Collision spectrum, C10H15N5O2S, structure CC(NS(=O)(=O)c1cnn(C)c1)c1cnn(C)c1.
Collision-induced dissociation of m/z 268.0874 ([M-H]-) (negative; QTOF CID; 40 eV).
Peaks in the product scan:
160.0189 213 C4H6N3O2S-
146.0611 43
145.0089 128 C4H5N2O2S-
81.0467 999 C4H5N2-
77.9654 951 NO2S-
64.9699 51 HO2S-
63.9641 43 O2S-
